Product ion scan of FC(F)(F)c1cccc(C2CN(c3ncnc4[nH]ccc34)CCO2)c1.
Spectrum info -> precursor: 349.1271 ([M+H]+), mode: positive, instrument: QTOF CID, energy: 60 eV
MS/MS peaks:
large (over 30%): 93.045, 118.040 [C6H4N3+], 134.072, 147.067 [C7H7N4+], 159.067 [C8H7N4+]
medium (5 to 30%): 91.029, 107.048 [C7H7O+], 107.061, 108.056, 117.045, 120.056 [C6H6N3+], 133.064 [C9H9O+], 134.059, 135.070, 151.036 [C9H5F2+], 161.082 [C8H9N4+]
